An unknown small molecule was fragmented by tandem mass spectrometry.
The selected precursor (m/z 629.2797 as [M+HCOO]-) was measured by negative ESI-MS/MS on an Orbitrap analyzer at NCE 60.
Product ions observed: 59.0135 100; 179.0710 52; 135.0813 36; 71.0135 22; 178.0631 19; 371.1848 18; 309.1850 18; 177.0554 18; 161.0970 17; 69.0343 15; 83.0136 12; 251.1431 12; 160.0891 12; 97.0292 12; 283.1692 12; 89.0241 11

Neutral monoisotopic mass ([M+HCOO]-): 629.2797 - 44.9982 = 584.2815 Da
219 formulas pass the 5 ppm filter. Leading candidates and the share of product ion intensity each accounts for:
C26H44N6O5S2 +0.1 ppm, 100%
C30H45FO8S -0.7 ppm, 100%
C26H36N10O6 -0.7 ppm, 100%
C29H44O12 -3.0 ppm, 100%
Parsimony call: C29H44O12 (-3.0 ppm, RDBE 8) beats C26H36N10O6, which covers the fragments equally but needs more heteroatom kinds.
Breaking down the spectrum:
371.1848 C22H27O5-, loss of C8H18O9
179.0710 C10H11O3-, loss of C20H34O11
178.0631 C10H10O3-, loss of C20H35O11
177.0554 C10H9O3-, loss of C20H36O11
135.0813 C9H11O-, loss of C21H34O13
71.0135 C3H3O2-, loss of C27H42O12
59.0135 C2H3O2-, loss of C28H42O12; acetate or sugar cross-ring ion
Solution: ouabain (C29H44O12), SMILES CC1OC(OC2CC(O)C3(CO)C4C(O)CC5(C)C(C6=CC(=O)OC6)CCC5(O)C4CCC3(O)C2)C(O)C(O)C1O.
Natural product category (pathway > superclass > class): Terpenoids / Steroids
Predominant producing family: Apocynaceae
